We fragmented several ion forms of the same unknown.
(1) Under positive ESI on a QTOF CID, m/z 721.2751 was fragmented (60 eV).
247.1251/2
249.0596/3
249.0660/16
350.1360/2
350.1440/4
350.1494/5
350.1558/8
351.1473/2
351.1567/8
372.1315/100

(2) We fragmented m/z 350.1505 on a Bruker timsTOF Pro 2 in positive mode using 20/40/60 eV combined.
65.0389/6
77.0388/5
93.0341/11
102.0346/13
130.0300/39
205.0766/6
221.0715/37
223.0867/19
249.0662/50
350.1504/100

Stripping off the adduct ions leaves 349.1429 from 721.2751 as [2M+Na]+; 349.1432 from 350.1505 as [M+H]+.
1. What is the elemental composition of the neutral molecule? C20H19N3O3
2. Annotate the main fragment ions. from the [M+H]+ precursor, 249.0662 C15H9N2O2+, 223.0867 C14H11N2O+, 221.0715 C14H9N2O+, 130.0300 C8H4NO+, 93.0341 C6H5O+
3. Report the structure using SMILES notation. O=C(NCC1CCOC1)c1nn(-c2ccccc2)c(=O)c2ccccc12
4. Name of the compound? 4-oxo-N-[(oxolan-3-yl)methyl]-3-phenyl-3,4-dihydrophthalazine-1-carboxamide
